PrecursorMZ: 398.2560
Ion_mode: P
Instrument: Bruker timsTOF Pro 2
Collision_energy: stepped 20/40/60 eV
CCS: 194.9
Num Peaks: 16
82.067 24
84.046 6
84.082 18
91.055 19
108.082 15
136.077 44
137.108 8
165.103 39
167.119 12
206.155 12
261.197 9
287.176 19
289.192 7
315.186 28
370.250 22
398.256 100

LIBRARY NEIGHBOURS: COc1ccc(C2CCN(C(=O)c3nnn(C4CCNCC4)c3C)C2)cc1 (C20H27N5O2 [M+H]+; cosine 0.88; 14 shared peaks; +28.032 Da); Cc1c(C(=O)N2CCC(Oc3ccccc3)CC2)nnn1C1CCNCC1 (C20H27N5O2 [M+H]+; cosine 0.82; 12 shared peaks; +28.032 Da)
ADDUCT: [M+H]+
FORMULA: C22H31N5O2
SMILES: C1C(OCCCc2ccccc2)CCN1C(=O)c1nnn(C2CCNCC2)c1C
